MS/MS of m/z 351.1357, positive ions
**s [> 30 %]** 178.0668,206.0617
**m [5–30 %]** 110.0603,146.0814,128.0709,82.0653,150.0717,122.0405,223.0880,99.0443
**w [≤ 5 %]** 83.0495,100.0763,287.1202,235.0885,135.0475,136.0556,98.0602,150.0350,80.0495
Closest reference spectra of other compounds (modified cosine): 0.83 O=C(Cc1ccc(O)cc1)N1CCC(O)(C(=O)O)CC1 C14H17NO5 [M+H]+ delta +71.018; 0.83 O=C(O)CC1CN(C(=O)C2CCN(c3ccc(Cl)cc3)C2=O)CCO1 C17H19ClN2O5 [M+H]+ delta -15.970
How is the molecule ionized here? [M+H]+
Formula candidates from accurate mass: C17H19FN2O5 (+1.8 ppm), C20H21F3S (-9.1 ppm), C13H20F6N2S (+9.4 ppm); 85 CHNOPSFCl formulas within 10 ppm
What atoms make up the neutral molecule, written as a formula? C17H19FN2O5
Major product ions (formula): 206.0617 C11H9FNO2+; 178.0668 C10H9FNO+; 110.0603 C6H8NO+
Structure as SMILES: O=C(C1CCN(c2ccc(F)cc2)C1=O)N1CCC(O)(C(=O)O)CC1
MS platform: Bruker timsTOF Pro 2
CE: 40 eV
CCS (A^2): 182.3
